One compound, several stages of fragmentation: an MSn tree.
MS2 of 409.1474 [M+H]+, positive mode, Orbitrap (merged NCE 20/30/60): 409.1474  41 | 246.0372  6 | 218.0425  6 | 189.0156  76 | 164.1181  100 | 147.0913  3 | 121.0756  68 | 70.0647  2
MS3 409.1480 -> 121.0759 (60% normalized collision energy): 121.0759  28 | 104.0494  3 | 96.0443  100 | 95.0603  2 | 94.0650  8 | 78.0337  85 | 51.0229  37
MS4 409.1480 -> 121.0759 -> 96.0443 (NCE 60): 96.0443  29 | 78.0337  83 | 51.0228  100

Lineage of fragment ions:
C19H20F3N4O3+ -(C12H11F3N2O3)-> C7H9N2+
1. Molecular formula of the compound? C19H19F3N4O3
2. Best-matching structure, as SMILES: O=C(NCC(=O)N1CCN(c2ccccn2)CC1)c1ccc(OC(F)(F)F)cc1
3. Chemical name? N-{2-OXO-2-[4-(PYRIDIN-2-YL)PIPERAZIN-1-YL]ETHYL}-4-(TRIFLUOROMETHOXY)BENZAMIDE
